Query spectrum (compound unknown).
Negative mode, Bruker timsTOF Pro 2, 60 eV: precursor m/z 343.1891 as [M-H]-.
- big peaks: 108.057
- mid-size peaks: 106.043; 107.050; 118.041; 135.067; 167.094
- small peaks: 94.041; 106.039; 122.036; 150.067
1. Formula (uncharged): C17H24N6O2
2. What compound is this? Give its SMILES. COC1CC(c2ncn[nH]2)N(C(=O)c2cnn(C3CCCC3)c2C)C1
